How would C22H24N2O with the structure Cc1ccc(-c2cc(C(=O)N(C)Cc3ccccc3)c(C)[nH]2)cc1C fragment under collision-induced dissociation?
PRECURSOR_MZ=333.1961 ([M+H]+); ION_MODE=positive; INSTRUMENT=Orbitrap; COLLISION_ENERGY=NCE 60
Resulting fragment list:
+++ (above 30% of base peak) | 91.0538
++ (5-30%) | 157.1008, 184.1118, 185.1196, 212.1069
